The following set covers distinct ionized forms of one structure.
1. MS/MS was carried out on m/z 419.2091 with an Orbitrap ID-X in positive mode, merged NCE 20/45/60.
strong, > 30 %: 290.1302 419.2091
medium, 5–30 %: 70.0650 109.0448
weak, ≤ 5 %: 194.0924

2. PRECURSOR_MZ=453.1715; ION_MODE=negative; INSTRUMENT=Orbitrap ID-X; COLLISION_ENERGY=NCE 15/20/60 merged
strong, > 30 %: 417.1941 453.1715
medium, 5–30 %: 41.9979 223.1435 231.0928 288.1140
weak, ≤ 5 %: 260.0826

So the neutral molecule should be 418.2018 from 419.2091 as [M+H]+; 418.2021 from 453.1715 as [M+Cl]-.
Provide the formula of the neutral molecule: C21H27FN4O4. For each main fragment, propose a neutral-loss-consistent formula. from the [M+Cl]- precursor, 417.1941 C21H26FN4O4-; 41.9979 CNO-. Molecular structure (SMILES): O=C(CN1CCC2(CC1)NC(=O)N(Cc1ccc(F)cc1)C2=O)NCC1CCCO1.
